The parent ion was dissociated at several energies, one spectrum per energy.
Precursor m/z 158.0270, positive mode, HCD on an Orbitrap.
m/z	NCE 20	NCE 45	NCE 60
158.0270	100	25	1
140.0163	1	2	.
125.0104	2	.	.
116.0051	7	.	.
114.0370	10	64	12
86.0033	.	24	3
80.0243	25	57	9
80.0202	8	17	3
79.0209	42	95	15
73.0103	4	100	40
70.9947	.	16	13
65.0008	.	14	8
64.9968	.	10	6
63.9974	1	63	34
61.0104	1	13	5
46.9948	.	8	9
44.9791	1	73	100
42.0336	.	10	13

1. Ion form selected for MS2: [M+H]+
2. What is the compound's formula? C6H7NO2S
3. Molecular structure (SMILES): s1c(C)nc(C)c1C(=O)O
4. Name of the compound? 2,4-Dimethylthiazole-5-carboxylic acid
